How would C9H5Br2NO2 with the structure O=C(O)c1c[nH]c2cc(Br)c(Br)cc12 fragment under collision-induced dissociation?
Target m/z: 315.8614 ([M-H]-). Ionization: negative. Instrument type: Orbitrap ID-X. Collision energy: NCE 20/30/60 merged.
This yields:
tall | 78.9185 271.8712 315.8606
